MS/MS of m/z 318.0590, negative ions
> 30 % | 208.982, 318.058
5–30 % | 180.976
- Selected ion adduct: [M-H]-
- Formula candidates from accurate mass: C14H14ClN5S (+1.4 ppm), C8H16ClF2N5O2S (-5.8 ppm), C17H12F3NS (+6.3 ppm), C9H20ClFN3O2PS (-7.4 ppm), C14H19ClFNS2 (+9.8 ppm); 72 CHNOPSFCl formulas within 10 ppm
- Which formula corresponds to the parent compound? C14H14ClN5S
- SMILES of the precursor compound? CCn1ccnc1CSc1nnc(-c2ccc(Cl)cc2)[nH]1
- What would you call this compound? 3-(4-chlorophenyl)-5-{[(1-ethyl-1H-imidazol-2-yl)methyl]sulfanyl}-4H-1,2,4-triazole
- MS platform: Bruker timsTOF Pro 2
- Collision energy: 20/40/60 eV combined
- Collision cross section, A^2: 174.1
